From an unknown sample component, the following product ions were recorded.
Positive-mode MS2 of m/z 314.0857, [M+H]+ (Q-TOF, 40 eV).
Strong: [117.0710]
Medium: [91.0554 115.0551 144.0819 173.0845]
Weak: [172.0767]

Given [M+H]+, one obtains M = 314.0857 - 1.0073 = 313.0784 Da.
Mass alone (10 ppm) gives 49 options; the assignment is C17H15NO3S, error +3.7 ppm, RDBE 11.
Key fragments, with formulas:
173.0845 C11H11NO+, loss of C6H5O2S
144.0819 C10H10N+, loss of C7H6O3S
91.0554 C7H7+, loss of C10H9NO3S
Result: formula C17H15NO3S, SMILES Cc1ccc(-c2nc(CS(=O)(=O)c3ccccc3)co2)cc1
